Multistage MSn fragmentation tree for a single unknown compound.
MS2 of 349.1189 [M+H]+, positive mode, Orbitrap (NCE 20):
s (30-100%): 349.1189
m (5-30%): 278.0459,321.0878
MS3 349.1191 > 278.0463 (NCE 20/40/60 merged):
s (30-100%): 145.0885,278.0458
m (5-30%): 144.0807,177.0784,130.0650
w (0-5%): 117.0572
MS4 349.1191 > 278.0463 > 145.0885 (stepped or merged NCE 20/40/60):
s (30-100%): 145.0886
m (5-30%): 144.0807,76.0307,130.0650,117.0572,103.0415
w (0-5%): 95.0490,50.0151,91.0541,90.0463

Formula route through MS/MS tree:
C15H20F3N2O2S+ -(C4H9N)-> C11H11F3NO2S+ -(CF3O2S)-> C10H11N+
1. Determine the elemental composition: C15H19F3N2O2S
2. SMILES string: O=S(=O)(c1ccc(N2CCC(N3CCCC3)C2)cc1)C(F)(F)F
